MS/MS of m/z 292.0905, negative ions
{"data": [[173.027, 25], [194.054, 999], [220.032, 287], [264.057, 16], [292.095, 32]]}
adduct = [M-H]-
formula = C14H13F2N3O2
precursor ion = C14H12F2N3O2-
fragments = 194.054 C9H6F2N3-
name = N-[5-(2,6-difluorophenyl)-1H-pyrazol-3-yl]oxolane-2-carboxamide
smiles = N(C(=O)C1CCCO1)c1cc(-c2c(F)cccc2F)[nH]n1
instrument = Bruker timsTOF Pro 2
collision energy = 40 eV
ccs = 168.5
